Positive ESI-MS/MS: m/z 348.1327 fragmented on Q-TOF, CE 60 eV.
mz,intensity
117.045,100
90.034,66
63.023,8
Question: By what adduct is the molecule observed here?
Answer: [M+H]+
Question: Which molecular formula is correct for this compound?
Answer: C18H16F3N3O
Question: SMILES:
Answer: Cc1cccc(N(CC(F)(F)F)C(=O)c2ccc(C#N)c(C)n2)c1C
Question: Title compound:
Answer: 5-cyano-N-(2,3-dimethylphenyl)-6-methyl-N-(2,2,2-trifluoroethyl)pyridine-2-carboxamide
